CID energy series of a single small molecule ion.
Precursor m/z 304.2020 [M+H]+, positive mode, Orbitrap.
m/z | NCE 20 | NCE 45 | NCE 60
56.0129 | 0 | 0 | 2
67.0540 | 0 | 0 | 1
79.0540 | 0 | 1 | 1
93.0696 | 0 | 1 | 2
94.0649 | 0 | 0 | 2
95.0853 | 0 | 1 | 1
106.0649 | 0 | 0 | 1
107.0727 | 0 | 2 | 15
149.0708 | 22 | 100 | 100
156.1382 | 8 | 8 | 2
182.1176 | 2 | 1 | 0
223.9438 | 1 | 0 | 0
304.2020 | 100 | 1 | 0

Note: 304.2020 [C17H26N3O2+] is the top peak at low CE, replaced by 149.0708 [C8H9N2O+] once the energy is high.
Top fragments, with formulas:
149.0708 C8H9N2O+; 107.0727 C7H9N+
Q: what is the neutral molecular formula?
C17H25N3O2
Candidate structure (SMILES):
Cc1cncc(CNC(=O)N2CCCC3(CCOCC3)C2)c1
